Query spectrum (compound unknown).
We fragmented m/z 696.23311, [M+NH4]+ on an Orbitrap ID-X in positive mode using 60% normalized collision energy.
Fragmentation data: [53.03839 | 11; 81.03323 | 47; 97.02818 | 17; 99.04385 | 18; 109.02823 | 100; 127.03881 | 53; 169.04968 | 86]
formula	C28H38O19
smiles	CC(=O)OCC1OC(OC2(COC(C)=O)OC(COC(C)=O)C(OC(C)=O)C2OC(C)=O)C(OC(C)=O)C(OC(C)=O)C1OC(C)=O
name	Sucrose octaacetate
reported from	Planchonella vitiensis
